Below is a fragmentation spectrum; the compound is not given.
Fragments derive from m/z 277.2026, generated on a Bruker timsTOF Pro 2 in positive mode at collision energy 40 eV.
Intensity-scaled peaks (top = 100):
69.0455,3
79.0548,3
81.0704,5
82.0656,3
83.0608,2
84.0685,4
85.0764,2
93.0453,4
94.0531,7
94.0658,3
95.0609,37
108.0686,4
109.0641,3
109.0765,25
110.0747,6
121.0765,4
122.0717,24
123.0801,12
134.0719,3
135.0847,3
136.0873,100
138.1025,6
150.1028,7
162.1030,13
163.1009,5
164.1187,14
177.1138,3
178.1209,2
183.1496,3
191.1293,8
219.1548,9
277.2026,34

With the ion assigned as [M+H]+, the free molecule has mass 277.2026 - 1.0073 = 276.1953.
10 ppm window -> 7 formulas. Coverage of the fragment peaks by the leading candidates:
C15H24N4O +1.1 ppm, 92%
C12H25FN4O2 -3.0 ppm, 12%
C8H21FN10 +6.7 ppm, 48%
Highest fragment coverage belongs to C15H24N4O, which deviates by +1.1 ppm and has RDBE 6.
Observed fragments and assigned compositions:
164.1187 C9H14N3+, loss of C6H11NO
136.0873 C7H10N3+, loss of C8H15NO
122.0717 C6H8N3+, loss of C9H17NO
109.0765 C6H9N2+, loss of C9H16N2O
95.0609 C5H7N2+, loss of C10H18N2O
Compound: C=CCCC(O)CN1CCN(c2ccnc(C)n2)CC1; Formula: C15H24N4O
